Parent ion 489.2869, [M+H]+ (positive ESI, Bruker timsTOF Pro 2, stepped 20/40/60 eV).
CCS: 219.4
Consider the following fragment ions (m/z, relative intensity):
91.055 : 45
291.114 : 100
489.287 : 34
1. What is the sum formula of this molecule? C29H36N4O3
2. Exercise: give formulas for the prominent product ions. 291.114 C18H15N2O2+, 91.055 C7H7+
3. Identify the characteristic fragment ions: 91.055 = benzyl/tropylium
4. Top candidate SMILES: COc1ccc(-c2nn(Cc3ccccc3)cc2C(=O)N2CCC(CCN3CCOCC3)CC2)cc1
5. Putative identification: 4-(2-{1-[1-benzyl-3-(4-methoxyphenyl)-1H-pyrazole-4-carbonyl]piperidin-4-yl}ethyl)morpholine
